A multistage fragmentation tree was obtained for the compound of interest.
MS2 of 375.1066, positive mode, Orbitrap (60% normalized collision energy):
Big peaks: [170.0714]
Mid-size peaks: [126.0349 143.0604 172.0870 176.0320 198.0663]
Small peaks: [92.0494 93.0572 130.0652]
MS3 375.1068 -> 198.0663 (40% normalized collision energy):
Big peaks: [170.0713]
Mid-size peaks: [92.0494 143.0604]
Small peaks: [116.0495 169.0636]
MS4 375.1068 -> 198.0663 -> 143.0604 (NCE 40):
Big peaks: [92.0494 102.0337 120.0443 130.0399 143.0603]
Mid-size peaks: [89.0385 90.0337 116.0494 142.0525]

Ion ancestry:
C18H14F3N4O2+ -(C7H6F3NO)-> C11H8N3O+ -(C2HNO)-> C9H7N2+
{"adduct": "[M+H]+", "formula": "C18H13F3N4O2", "smiles": "Fc1cc(OC(F)F)ccc1NC(=O)c1cccc(Nc2ncccn2)c1"}
